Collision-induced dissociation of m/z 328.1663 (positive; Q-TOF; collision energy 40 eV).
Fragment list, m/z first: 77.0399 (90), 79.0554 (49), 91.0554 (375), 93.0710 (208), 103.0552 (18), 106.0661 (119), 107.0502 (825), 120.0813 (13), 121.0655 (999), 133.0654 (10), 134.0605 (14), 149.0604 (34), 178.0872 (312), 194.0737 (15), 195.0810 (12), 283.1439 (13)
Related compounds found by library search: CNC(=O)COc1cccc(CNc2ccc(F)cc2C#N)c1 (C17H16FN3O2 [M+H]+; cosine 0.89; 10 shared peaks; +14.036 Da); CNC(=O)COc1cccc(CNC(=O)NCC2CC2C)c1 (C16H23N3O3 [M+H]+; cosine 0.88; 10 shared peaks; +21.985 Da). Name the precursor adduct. [M+H]+. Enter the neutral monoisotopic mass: 327.1583. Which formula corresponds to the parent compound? C18H21N3O3. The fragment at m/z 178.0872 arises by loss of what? C8H10N2O. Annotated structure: CNC(=O)COc1cccc(CNC(C(N)=O)c2ccccc2)c1.
